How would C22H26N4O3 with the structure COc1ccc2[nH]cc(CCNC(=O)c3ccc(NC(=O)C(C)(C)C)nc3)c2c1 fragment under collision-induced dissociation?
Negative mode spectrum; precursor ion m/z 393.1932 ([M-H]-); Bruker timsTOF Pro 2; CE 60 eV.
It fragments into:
232.1090 100; 144.0454 87
176.0954 87; 177.1032 71
119.0247 31; 148.0498 13
91.0292 11; 176.0472 9
93.0447 9; 120.0342 7
131.0363 6; 133.0415 5
